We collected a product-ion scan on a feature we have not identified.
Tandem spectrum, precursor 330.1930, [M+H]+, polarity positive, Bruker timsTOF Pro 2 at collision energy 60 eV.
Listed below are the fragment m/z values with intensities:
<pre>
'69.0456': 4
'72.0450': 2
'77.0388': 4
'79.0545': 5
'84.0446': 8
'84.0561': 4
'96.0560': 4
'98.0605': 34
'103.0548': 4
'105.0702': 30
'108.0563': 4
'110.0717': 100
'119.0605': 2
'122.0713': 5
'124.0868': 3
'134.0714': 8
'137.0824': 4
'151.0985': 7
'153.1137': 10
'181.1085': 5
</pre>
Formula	C17H23N5O2
Rdbe	9
Groups	amide; tertiary amine; benzene ring; morpholine
Smiles	Cc1n[nH]c(C2CN(CC(=O)NCCc3ccccc3)CCO2)n1
